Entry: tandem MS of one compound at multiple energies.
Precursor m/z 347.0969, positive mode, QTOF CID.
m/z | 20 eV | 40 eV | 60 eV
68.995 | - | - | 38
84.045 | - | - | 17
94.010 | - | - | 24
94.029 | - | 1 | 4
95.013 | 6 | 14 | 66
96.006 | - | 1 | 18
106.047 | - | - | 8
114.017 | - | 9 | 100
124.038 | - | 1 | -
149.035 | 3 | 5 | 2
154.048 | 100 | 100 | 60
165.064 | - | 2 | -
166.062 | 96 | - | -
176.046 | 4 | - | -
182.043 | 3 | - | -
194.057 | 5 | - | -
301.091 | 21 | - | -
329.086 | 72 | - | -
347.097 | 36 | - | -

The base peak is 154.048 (C5H7F3NO+) when the collision energy is low and 114.017 (C2H3F3NO+) when it is high.
- Note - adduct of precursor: [M+H]+
- Formula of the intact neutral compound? C13H13F3N4O4
- Structure, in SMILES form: o1cccc1-c1nc(CNC(=O)C(C)(C)NC(=O)C(F)(F)F)no1
